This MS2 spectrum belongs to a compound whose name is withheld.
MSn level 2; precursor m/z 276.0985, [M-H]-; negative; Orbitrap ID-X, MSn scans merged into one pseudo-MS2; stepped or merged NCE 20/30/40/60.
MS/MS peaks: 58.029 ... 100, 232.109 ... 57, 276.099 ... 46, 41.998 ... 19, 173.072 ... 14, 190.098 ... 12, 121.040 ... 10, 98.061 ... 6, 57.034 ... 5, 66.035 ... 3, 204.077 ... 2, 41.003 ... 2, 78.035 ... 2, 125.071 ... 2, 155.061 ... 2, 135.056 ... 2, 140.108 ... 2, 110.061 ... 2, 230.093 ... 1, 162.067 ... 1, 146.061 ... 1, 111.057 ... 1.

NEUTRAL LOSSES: CO2 (carbon dioxide) to 232.109
FORMULA: C13H15N3O4
GROUPS: carboxylic acid, amide, pyridine, pyrrolidine
SMILES: CC(=O)NC1CCN(C(=O)c2ccc(C(=O)O)nc2)C1
